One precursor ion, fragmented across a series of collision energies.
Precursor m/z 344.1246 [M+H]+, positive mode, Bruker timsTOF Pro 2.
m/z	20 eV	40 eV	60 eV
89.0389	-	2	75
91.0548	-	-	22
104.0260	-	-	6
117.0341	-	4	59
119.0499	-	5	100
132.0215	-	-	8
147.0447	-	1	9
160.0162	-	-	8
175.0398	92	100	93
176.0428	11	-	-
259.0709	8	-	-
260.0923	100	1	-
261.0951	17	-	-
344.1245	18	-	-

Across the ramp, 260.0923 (C14H14NO4+) is the base peak at the low end and 119.0499 (C8H7O+) at the high end.
1. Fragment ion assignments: 260.0923 C14H14NO4+, 175.0398 C10H7O3+, 119.0499 C8H7O+, 117.0341 C8H5O+, 91.0548 C7H7+, 89.0389 C7H5+
2. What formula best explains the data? C17H17N3O5
3. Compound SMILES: COc1cccc2cc(C(=O)N3CCOCC3c3nnc(C)o3)oc12
4. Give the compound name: 4-(7-methoxy-1-benzofuran-2-carbonyl)-3-(5-methyl-1,3,4-oxadiazol-2-yl)morpholine
